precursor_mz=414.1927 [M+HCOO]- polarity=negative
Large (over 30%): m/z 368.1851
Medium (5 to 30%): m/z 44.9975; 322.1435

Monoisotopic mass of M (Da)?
369.1940
Anyone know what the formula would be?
C22H27NO4
Losses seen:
CH2O2 (formic acid from the adduct) to 368.1851
Functional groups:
ester; amide; phenol; benzene ring
What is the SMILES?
CCOC(=O)c1cc(NC(=O)C(C)c2ccc(CC(C)C)cc2)ccc1O
MS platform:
Orbitrap ID-X
Collision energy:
NCE 20
